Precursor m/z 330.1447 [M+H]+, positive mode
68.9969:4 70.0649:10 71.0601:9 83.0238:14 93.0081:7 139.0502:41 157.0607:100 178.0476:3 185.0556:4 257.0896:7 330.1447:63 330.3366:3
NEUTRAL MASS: 329.1376
CANDIDATE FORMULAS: C17H19N3O4 (-0.4 ppm), C10H25ClN5O3P (-2.8 ppm), C18H20FN3S (+3.7 ppm), C14H20FN3O5 (-3.9 ppm), C10H16FN9O3 (+4.3 ppm); 24 CHNOPSFCl formulas within 5 ppm
FORMULA: C17H19N3O4
FRAGMENTS: 139.0502 C6H7N2O2+, 93.0081 C4HN2O+, 70.0649 C4H8N+
SMILES: CCC1CN(C(=O)c2nc(OC)cc(OC)n2)c2ccccc2O1
INSTRUMENT: Orbitrap ID-X
COLLISION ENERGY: NCE 20/30/60 merged
